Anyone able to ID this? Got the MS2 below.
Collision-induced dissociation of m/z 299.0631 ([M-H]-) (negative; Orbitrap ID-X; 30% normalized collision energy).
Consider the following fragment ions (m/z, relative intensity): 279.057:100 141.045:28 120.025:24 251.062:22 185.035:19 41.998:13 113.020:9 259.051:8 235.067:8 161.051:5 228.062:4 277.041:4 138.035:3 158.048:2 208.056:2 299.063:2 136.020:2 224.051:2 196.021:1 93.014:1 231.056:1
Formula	C16H10F2N2O2
Smiles	O=C(Nc1nc(-c2ccccc2)co1)c1ccc(F)cc1F
